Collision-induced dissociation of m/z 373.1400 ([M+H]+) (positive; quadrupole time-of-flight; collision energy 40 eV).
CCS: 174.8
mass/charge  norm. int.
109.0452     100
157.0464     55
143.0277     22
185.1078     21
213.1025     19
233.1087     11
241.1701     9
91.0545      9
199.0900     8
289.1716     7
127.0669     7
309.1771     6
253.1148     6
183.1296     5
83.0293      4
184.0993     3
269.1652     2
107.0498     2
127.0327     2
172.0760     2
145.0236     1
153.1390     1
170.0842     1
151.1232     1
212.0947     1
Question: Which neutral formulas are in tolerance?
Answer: C11H21F5N2O6 (+2.0 ppm), C17H22F2N2O3S (+2.2 ppm), C25H21FS (-5.6 ppm), C19H21ClN4O2 (-6.9 ppm); 110 CHNOPSFCl formulas within 10 ppm
Question: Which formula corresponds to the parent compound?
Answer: C17H22F2N2O3S
Question: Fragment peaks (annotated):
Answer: 199.0900 C9H15N2OS+, 157.0464 C8H7F2O+, 143.0277 C5H7N2OS+, 109.0452 C7H6F+, 91.0545 C7H7+
Question: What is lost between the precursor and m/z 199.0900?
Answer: C8H8F2O2
Question: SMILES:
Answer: CCCCn1c(S(=O)(=O)Cc2ccccc2OC(F)F)nc(C)c1C
